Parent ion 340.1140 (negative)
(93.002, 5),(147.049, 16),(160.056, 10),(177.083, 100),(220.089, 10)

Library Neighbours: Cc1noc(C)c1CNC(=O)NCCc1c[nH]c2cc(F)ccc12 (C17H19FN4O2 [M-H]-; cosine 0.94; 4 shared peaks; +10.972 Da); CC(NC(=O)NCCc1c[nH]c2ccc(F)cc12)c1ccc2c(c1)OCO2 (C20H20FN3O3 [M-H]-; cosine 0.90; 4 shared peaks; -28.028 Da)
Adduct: [M-H]-
Formula: C15H20FN3O3S
Fragments: 220.089 C11H11FN3O-; 177.083 C10H10FN2-; 93.002 C2H5O2S-
Rdbe: 7
Smiles: CC(CS(C)(=O)=O)NC(=O)NCCc1c[nH]c2ccc(F)cc12
Name: 1-[2-(5-fluoro-1H-indol-3-yl)ethyl]-3-(1-methanesulfonylpropan-2-yl)urea
Instrument: Bruker timsTOF Pro 2
Collision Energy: 40 eV
Ccs: 187.1
